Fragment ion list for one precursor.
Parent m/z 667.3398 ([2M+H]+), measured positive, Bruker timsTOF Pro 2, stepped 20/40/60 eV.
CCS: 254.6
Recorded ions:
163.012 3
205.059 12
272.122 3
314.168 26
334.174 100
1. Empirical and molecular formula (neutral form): C15H22F3N3O2
2. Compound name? {4-methyl-1-[1-(propan-2-yl)-5-(trifluoromethyl)-1H-pyrazole-4-carbonyl]piperidin-4-yl}methanol
3. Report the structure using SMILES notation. CC(C)n1ncc(C(=O)N2CCC(C)(CO)CC2)c1C(F)(F)F
